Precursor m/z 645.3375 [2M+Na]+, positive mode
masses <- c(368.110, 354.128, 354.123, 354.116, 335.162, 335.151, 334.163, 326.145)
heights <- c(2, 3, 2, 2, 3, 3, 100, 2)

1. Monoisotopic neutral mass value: 311.1746
2. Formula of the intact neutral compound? C17H21N5O
3. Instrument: Bruker timsTOF Pro 2
4. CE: 20/40/60 eV combined
5. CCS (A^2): 256.8
